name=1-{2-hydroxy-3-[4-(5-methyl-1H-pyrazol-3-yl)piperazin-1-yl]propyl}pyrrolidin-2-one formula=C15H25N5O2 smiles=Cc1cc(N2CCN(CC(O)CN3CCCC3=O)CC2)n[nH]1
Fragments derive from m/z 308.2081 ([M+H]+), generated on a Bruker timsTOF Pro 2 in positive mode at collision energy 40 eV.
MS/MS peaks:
STRONG (over 30%) | 142.0867, 98.0603
MEDIUM (5 to 30%) | 205.1453, 164.1059, 70.0655, 124.0760, 124.0871, 136.0875, 190.1214
WEAK (up to 5%) | 86.0603, 96.0808, 148.0869, 163.0984, 149.0839, 69.0338, 100.0759, 177.1138, 179.1289, 108.0561
